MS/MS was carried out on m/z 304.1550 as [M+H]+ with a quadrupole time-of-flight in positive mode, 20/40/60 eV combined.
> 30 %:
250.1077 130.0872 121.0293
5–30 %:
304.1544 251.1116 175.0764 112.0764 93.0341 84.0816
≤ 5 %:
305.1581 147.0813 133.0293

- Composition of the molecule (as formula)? C17H21NO4
- Structure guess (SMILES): C(Oc1ccccc1C(=O)N1CCC(C)(C(=O)O)C1)C1CC1
